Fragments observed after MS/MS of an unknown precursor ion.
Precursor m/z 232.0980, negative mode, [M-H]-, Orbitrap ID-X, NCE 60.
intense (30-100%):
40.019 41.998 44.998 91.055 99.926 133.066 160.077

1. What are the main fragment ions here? 160.077 C10H10NO-, 44.998 CHO2-, 41.998 CNO-
2. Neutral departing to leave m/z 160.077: C3H4O2
3. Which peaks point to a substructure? 41.998 = cyanate
4. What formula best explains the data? C13H15NO3
5. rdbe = 7
6. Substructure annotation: carboxylic acid; amide; benzene ring
7. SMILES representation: Cc1cccc(C(=O)NC2(C(=O)O)CCC2)c1
